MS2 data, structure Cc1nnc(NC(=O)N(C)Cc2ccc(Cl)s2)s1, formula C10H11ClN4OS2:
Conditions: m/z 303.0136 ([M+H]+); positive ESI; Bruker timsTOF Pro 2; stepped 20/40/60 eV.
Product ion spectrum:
87.0000	3
99.0017	3
130.9723	100
137.0172	3
142.0078	71
162.0142	3
210.0162	6
303.0145	19
Collision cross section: 166.4
